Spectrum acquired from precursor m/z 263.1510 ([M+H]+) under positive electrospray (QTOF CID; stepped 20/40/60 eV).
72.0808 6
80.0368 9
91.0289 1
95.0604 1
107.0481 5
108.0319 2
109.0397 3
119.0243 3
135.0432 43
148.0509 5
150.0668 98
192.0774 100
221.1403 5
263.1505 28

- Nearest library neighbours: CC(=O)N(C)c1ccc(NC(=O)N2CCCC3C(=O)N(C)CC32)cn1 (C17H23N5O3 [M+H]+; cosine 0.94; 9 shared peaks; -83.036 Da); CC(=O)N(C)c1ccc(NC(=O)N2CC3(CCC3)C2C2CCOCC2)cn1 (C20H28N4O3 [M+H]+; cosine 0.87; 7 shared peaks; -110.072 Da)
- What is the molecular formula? C13H18N4O2
- Major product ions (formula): 221.1403 C11H17N4O+; 192.0774 C9H10N3O2+; 150.0668 C7H8N3O+; 148.0509 C7H6N3O+; 119.0243 C6H3N2O+; 80.0368 C4H4N2+; 72.0808 C4H10N+
- Structure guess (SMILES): CC(=O)N(C)c1ccc(NC(=O)N2CCCC2)cn1
